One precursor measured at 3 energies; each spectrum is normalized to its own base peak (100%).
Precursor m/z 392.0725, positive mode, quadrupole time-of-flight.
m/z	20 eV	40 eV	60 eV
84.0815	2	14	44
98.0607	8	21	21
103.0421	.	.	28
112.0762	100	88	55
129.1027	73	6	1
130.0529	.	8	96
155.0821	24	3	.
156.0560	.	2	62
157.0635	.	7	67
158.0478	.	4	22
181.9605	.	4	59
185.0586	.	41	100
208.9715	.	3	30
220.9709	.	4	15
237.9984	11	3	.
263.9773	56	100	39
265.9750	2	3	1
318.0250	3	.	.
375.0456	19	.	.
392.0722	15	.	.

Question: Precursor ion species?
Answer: [M+H]+
Question: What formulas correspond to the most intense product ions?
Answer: 375.0456 C16H16BrN4O2+, 263.9773 C10H7BrN3O+, 237.9984 C9H9BrN3+, 220.9709 C9H6BrN2+, 156.0560 C9H6N3+, 155.0821 C7H11N2O2+, 129.1027 C6H13N2O+, 112.0762 C6H10NO+
Question: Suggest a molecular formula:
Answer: C16H18BrN5O2
Question: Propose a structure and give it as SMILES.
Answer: CN(C(=O)Nc1cnn(-c2ccccc2Br)c1)C1CC(C(N)=O)C1
Question: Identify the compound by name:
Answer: (1s,3s)-3-({[1-(2-bromophenyl)-1H-pyrazol-4-yl]carbamoyl}(methyl)amino)cyclobutane-1-carboxamide
